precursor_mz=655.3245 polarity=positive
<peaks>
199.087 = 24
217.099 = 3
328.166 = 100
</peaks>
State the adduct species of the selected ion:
[2M+H]+
What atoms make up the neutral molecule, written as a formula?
C18H21N3O3
Write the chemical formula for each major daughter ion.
328.166 C18H22N3O3+; 199.087 C12H11N2O+
Q: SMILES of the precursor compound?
Cc1cc(C)n(-c2ccc(C(=O)NC3CCC(C(=O)O)C3)cc2)n1
MS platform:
Bruker timsTOF Pro 2
Energy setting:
40 eV
Collision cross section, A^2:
247.8
